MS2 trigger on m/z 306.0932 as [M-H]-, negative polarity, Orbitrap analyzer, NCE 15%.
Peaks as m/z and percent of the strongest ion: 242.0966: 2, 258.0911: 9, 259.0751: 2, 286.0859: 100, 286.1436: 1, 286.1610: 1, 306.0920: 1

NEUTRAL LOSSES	FH (hydrogen fluoride) to 286.0859
FORMULA	C19H14FNO2
SMILES	OC(=O)CCc1ccc(C#Cc2ccccc2CC#N)cc1F
